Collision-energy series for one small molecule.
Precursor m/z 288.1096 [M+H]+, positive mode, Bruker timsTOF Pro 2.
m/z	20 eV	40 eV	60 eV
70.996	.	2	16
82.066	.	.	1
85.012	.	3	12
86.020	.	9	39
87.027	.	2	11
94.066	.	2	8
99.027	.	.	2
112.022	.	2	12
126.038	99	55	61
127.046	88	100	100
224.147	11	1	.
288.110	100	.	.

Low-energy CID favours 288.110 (C13H22NO2S2+), whereas high-energy CID favours 127.046 (C6H9NS+).
1. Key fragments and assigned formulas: 127.046 C6H9NS+, 126.038 C6H8NS+, 112.022 C5H6NS+, 87.027 C4H7S+, 86.020 C4H6S+, 85.012 C4H5S+, 70.996 C3H3S+
2. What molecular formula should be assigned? C13H21NO2S2
3. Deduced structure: c1(C)sc(CS(=O)(=O)CC2CCCCC2)nc1C
